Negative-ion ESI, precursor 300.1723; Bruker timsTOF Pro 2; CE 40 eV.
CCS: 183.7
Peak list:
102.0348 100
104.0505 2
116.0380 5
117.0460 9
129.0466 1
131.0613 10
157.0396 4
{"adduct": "[M-H]-", "neutral_mass": "301.1790", "precursor_ion": "C17H22N3O2-", "fragments": "131.0613 C8H7N2-, 117.0460 C7H5N2-, 102.0348 C7H4N-", "formula": "C17H23N3O2", "rdbe": "8", "groups": "amide, aniline nitrogen, nitrile, benzene ring", "smiles": "CC1CC(CNC(=O)CNc2ccc(C#N)cc2)CC(C)O1"}
